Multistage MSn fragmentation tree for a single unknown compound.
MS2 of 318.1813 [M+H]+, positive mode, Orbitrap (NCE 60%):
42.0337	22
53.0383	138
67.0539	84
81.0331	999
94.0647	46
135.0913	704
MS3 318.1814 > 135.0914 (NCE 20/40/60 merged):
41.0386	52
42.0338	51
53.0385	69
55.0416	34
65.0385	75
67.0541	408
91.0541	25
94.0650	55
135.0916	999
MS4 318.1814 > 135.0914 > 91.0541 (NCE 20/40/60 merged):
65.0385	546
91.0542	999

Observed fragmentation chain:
C17H24N3O3+ -(C9H13NO3)-> C8H11N2+ -(CH4N2)-> C7H7+
1. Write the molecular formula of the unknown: C17H23N3O3
2. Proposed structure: CCOCC(=O)N(Cc1ccco1)Cc1nn(C)c2c1CCC2
